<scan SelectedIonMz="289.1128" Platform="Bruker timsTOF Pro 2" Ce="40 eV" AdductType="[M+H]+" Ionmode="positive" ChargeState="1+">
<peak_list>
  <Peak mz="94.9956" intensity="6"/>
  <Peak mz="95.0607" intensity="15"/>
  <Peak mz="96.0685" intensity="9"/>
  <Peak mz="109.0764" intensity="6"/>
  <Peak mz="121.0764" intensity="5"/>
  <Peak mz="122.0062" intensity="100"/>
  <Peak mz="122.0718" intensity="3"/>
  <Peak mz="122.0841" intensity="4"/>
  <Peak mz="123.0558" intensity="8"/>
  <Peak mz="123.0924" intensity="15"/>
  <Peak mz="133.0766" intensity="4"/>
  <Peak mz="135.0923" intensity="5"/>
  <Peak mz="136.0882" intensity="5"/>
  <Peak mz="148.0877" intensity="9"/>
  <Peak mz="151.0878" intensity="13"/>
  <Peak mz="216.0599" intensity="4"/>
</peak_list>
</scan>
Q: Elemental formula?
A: C14H16N4OS
Q: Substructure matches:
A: secondary amine, nitrile, thiophene, imidazole
Q: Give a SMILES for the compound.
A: c1cc(C#N)sc1CNC1CCOC1c1nccn1C
Q: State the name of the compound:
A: 5-({[(2S,3S)-2-(1-methyl-1H-imidazol-2-yl)oxolan-3-yl]amino}methyl)thiophene-2-carbonitrile
